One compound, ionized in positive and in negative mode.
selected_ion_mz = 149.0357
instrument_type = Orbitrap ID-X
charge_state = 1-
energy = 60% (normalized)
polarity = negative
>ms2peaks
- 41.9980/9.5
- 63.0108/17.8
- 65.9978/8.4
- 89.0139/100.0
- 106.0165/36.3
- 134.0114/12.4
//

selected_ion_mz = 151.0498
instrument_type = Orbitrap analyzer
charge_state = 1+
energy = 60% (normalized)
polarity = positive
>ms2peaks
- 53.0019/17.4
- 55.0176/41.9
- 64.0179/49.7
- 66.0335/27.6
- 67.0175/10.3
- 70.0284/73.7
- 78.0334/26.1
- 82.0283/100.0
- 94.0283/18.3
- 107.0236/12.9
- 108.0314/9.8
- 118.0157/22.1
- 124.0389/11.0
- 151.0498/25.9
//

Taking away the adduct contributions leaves 150.0430 from 149.0357 as [M-H]-; 150.0425 from 151.0498 as [M+H]+.
1. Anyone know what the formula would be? C7H6N2O2
2. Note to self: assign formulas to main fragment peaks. from the [M+H]+ precursor, 118.0157 C6H2N2O+, 82.0283 C4H4NO+, 78.0334 C5H4N+, 66.0335 C4H4N+, 64.0179 C4H2N+
3. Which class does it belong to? Organoheterocyclic compounds > Pyridines and derivatives
4. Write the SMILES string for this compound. COc1cc[nH]c(=O)c1C#N
5. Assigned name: 3-Pyridinecarbonitrile, 1,2-dihydro-4-methoxy-2-oxo-
